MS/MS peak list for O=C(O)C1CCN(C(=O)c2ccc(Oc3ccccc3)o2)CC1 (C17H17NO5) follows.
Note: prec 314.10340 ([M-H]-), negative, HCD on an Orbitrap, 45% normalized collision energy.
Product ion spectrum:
abundant, above 30% of base peak: m/z 65.00266 93.03393 176.07083
less abundant, 5-30%: m/z 194.08136
low abundance, below 5%: m/z 128.07092 148.07603
